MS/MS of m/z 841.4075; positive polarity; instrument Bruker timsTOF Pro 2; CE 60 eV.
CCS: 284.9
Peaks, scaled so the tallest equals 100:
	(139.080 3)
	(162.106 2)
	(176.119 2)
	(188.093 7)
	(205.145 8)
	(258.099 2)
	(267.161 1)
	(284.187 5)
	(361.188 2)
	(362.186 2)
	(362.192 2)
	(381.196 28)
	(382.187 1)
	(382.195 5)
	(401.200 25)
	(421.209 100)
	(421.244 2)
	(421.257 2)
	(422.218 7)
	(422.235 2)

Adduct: [2M+H]+
Neutral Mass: 420.1998
Formula: C19H23F3N8
Precursor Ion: C38H47F6N16+
Smiles: Cc1c(N2CCN(c3cc(C4(C)CC4)n[nH]3)CC2)nn2c(C(F)(F)F)nnc2c1C
